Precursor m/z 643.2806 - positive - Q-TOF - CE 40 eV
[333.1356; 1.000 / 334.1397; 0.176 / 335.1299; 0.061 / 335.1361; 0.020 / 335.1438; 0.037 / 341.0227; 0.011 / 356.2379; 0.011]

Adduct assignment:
[2M+Na]+
Elemental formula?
C14H22N4O2S
Can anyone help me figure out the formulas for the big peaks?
333.1356 C14H22N4NaO2S+
How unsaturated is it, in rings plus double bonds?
6
